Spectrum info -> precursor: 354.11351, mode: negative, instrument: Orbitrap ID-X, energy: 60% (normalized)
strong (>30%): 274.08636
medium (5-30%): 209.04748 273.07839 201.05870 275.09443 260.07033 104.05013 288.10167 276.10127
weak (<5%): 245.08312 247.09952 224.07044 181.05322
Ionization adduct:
[M-H]-
Which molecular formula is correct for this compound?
C20H18FNO4
Which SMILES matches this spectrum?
COc1cccc(-c2ccc(NC(=O)C3=C(C(=O)O)CCC3)c(F)c2)c1
Can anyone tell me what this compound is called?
Vidofludimus
